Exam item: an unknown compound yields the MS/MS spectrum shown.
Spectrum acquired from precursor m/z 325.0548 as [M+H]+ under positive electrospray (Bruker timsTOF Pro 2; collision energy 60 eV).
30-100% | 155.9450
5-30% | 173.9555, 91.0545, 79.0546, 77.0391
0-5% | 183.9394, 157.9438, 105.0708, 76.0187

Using [M+H]+, the arithmetic 325.0548 - 1.0073 gives 324.0475 Da for M.
Allowing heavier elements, C14H17BrN2O2 fits at +0.6 ppm (RDBE 7).
Observed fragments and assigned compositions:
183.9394 C6H3BrNO+, loss of C8H15NO
155.9450 C5H3BrN+, loss of C9H15NO2
91.0545 C7H7+, loss of C7H11BrN2O2
79.0546 C6H7+, loss of C8H11BrN2O2
77.0391 C6H5+, loss of C8H13BrN2O2
76.0187 C5H2N+, loss of C9H16BrNO2
All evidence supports C14H17BrN2O2 with the connectivity O=C(c1ncccc1Br)N1CCC(O)C12CCCC2.
